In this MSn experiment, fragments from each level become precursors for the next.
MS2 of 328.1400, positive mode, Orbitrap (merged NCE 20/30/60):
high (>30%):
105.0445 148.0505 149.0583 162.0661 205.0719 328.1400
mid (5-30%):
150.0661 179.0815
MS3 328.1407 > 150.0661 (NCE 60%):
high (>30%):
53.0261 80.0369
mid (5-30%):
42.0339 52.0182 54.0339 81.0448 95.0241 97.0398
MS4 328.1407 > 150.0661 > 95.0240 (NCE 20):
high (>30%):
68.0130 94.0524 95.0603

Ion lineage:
C16H18N5O3+ -(C9H10N2O2)-> C7H8N3O+ -(C3H5N)-> C4H3N2O+
Fragmented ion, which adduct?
[M+H]+
Assigned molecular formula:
C16H17N5O3
Structure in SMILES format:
CC1(c2cnccn2)NC(=O)N(Cc2noc3c2CCCC3)C1=O
